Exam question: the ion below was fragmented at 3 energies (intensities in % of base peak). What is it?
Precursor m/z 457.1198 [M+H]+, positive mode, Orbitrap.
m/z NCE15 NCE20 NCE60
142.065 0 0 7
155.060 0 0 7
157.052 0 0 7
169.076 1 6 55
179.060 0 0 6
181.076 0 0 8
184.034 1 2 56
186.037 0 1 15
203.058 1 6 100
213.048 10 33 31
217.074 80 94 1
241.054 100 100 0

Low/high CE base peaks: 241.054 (C12H9N4S+) / 203.058 (C8H12ClN2O2+).
fragments: 241.054 C12H9N4S+, 217.074 C9H14ClN2O2+, 213.048 C12H9N2S+, 203.058 C8H12ClN2O2+
formula: C21H21ClN6O2S
smiles: CCCCc1nc(Cl)c(C(=O)OC)n1Cc1ccc(-c2ccccc2-c2nn[nH]n2)s1
